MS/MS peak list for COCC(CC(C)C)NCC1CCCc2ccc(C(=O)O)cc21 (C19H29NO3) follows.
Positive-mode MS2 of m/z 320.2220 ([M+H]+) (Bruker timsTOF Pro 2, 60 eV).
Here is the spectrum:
m/e | abundance | label
77.0393 | 0.07 | C6H5+
79.0546 | 0.06 | C6H7+
91.0546 | 1.00 | C7H7+
103.0546 | 0.14 | C8H7+
105.0703 | 0.56 | C8H9+
115.0547 | 0.78 | C9H7+
117.0701 | 0.86 | C9H9+
127.0547 | 0.14 | C10H7+
128.0622 | 0.58 | C10H8+
129.0696 | 0.44 | C10H9+
130.0776 | 0.52 | C10H10+
141.0703 | 0.03 | C11H9+
142.0760 | 0.02 | 
143.0858 | 0.25 | C11H11+
145.1015 | 0.20 | C11H13+
171.0815 | 0.10 | C12H11O+
Collision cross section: 177.4
